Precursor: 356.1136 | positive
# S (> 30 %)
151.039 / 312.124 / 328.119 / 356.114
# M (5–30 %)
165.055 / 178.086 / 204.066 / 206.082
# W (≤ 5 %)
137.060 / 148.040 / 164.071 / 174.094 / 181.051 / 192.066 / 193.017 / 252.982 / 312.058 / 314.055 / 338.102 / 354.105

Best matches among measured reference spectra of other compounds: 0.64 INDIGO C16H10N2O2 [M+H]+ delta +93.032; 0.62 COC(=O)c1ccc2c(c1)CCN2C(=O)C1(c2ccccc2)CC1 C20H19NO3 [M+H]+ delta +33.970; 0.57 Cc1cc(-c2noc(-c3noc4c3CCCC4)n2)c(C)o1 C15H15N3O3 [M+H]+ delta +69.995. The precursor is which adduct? [M+H-CH3OH]+. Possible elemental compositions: C20H21NO7 (+1.9 ppm), C10H22FN7O6S (-2.8 ppm), C18H24ClF2N3S (-5.7 ppm), C20H22ClN3O3 (-6.3 ppm); 111 CHNOPSFCl formulas within 10 ppm. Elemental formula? C20H21NO7. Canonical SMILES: c1cc(NC(=O)COc2cc(OC)ccc2C(=O)OC)cc2c1OCCCO2. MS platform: Bruker timsTOF Pro 2. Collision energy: 20 eV. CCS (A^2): 185.9.
